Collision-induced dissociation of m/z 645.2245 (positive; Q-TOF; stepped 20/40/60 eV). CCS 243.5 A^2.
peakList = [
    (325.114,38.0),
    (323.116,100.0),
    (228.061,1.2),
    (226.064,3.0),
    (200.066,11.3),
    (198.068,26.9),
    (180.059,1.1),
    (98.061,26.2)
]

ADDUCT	[2M+H]+
NEUTRAL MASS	322.1084
FORMULA	C16H19ClN2O3
GROUPS	amide, lactam, benzene ring, morpholine, aryl chloride
SMILES	N1(C(=O)C2CCCC(=O)N2)CCOC(c2cccc(Cl)c2)C1
